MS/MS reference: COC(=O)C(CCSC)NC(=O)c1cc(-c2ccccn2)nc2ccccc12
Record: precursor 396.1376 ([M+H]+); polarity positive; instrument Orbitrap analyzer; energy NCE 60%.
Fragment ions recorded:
205.076 999 C14H9N2+
206.084 246
233.071 84 C15H9N2O+
238.074 21 C14H10N2O2+
288.113 61 C18H14N3O+
